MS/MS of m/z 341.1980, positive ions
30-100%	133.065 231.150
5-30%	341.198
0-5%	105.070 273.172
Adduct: [M+H]+
Neutral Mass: 340.1899
Formula: C19H24N4O2
Smiles: Cc1cccc(C(=O)N2CCN(Cc3noc(C4CC4)n3)CC2)c1C
Instrument: Bruker timsTOF Pro 2
Collision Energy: 20 eV
Ccs: 191.6
